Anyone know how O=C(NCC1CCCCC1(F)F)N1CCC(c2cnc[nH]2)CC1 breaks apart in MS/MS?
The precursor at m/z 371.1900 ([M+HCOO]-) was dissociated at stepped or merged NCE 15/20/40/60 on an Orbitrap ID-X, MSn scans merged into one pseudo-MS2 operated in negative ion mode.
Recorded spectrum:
# s [over 30%]
150.1036, 325.1840
# m [5 to 30%]
44.9977, 93.0459, 148.0881, 106.0538
